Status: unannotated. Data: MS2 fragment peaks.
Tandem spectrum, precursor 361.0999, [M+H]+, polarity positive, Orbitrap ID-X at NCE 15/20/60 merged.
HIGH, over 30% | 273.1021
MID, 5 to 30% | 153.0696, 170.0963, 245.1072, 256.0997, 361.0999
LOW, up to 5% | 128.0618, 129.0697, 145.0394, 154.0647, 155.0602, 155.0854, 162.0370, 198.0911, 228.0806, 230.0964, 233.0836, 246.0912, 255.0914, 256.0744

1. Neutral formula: C21H16N2O2S
2. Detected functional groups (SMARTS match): lactam, thioether, benzene ring
3. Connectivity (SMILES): c1cc2ccccc2cc1N1C(=O)C(C)SC12C(=O)Nc1ccccc12
